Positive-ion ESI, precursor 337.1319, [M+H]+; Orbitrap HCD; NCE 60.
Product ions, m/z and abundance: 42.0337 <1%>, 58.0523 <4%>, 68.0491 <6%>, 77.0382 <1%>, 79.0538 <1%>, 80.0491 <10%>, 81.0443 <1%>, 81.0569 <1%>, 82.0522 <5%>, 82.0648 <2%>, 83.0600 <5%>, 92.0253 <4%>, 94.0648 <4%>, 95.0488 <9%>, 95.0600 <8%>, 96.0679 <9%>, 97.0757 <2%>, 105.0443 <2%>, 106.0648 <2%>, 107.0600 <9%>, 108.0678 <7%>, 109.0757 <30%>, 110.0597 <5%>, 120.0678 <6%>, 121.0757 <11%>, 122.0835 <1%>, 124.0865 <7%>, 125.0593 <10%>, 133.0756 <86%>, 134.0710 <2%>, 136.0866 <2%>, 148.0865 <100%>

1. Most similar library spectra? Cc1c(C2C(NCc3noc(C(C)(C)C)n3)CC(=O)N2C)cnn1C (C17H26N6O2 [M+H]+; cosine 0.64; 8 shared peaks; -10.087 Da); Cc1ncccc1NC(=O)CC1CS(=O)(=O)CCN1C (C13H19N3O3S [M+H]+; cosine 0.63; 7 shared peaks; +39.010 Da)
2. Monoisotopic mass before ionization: 336.1256
3. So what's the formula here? C15H20N4O3S
4. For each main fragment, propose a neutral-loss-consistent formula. 148.0865 C8H10N3+, 133.0756 C8H9N2+, 121.0757 C7H9N2+, 109.0757 C6H9N2+, 80.0491 C5H6N+
5. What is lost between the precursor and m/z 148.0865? C7H11NO3S
6. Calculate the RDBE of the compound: 8
7. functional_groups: methoxy; primary amine; sulfonamide; benzene ring; pyrrolidine; imidazole
8. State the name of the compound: rac-(3R,4S)-1-(3-methoxybenzenesulfonyl)-4-(1-methyl-1H-imidazol-4-yl)pyrrolidin-3-amine
9. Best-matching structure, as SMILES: COc1cccc(S(=O)(=O)N2CC(N)C(c3cn(C)cn3)C2)c1
